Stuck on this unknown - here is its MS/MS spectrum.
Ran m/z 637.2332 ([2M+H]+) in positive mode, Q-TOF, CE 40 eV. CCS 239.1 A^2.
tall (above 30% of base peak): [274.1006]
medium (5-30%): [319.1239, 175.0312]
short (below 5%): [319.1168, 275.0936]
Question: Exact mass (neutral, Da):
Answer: 318.1128
Question: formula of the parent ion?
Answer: C30H31F2N8O6+
Question: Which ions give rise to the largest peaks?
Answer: 275.0936 C13H12FN4O2+
Question: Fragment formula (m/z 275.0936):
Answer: C13H12FN4O2+
Question: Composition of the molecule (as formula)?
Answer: C15H15FN4O3
Question: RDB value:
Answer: 10
Question: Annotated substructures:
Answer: amide; methoxy; benzene ring; pyrrolidine; aryl fluoride
Question: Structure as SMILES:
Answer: COC1CC(C(N)=O)N(C(=O)c2cc3nccnc3cc2F)C1
